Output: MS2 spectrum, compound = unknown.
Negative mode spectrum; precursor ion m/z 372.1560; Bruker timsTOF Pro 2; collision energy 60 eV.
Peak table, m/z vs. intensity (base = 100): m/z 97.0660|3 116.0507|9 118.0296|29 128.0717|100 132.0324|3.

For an [M-H]- ion, the uncharged species has mass 372.1560 + 1.0073 = 373.1633 Da.
Mass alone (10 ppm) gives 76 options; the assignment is C19H23N3O5, error -1.3 ppm, RDBE 10.
Identify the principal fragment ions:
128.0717 C6H10NO2-, loss of C13H12N2O3
118.0296 C7H4NO-, loss of C12H18N2O4
Fragment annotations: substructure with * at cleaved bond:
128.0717 *N1CCCC(C(=O)O)C1
Annotated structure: 1-{4-[3-(4-methoxyphenyl)-1,2,4-oxadiazol-5-yl]butanoyl}piperidine-3-carboxylic acid (C19H23N3O5), COc1ccc(-c2noc(CCCC(=O)N3CCCC(C(=O)O)C3)n2)cc1
